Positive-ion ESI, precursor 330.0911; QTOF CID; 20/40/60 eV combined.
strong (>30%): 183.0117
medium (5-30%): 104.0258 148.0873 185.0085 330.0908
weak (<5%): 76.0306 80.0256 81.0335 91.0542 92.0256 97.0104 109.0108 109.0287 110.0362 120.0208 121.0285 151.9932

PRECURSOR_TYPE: [M+H]+
Mass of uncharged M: 329.0834
Suggest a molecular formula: C16H15N3O3S
Which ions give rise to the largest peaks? 183.0117 C8H7O3S+; 148.0873 C8H10N3+
Putative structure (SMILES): c1(C(=O)Nc2nc3c(C)cccc3[nH]2)ccccc1S(C)(=O)=O
